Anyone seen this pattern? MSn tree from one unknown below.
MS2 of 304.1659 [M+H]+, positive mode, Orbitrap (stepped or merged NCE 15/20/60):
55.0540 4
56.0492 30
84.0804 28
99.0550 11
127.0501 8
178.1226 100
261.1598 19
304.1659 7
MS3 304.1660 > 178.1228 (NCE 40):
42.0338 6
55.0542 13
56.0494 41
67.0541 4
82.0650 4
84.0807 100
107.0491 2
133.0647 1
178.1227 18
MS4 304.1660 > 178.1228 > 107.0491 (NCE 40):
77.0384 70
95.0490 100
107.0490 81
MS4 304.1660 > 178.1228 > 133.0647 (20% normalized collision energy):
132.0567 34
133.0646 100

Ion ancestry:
C16H22N3O3+ -(C5H6N2O2)-> C11H16NO+ -(C4H9N)-> C7H7O+
C16H22N3O3+ -(C5H6N2O2)-> C11H16NO+ -(C2H7N)-> C9H9O+
Formula	C16H21N3O3
Smiles	NC(=O)NC1(C(=O)N2CCC(c3ccc(O)cc3)CC2)CC1
